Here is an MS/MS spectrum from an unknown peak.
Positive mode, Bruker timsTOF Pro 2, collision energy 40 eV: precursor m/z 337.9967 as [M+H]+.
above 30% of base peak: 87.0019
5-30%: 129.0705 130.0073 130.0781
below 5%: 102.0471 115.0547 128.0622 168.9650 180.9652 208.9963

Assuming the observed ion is [M+H]+, M is 337.9967 - 1.0073 = 336.9894 Da.
The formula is C13H12BrN3OS (+2.9 ppm, RDBE 9).
Working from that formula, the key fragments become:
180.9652 C8H6Br+, loss of C5H7N3OS
130.0781 C10H10+, loss of C3H3BrN3OS
130.0073 C3H4N3OS+, loss of C10H9Br
129.0705 C10H9+, loss of C3H4BrN3OS
87.0019 C2H3N2S+, loss of C11H10BrNO
Suggested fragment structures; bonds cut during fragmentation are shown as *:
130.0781 *c1cccc(C2(*)CCC2)c1
130.0073 *NC(=O)c1cnns1
129.0705 *c1cccc(C2(*)CCC2)c1
87.0019 *c1cnns1
Final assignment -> N-[1-(3-bromophenyl)cyclobutyl]-1,2,3-thiadiazole-5-carboxamide, C13H12BrN3OS, c1c(Br)cccc1C1(NC(=O)c2cnns2)CCC1
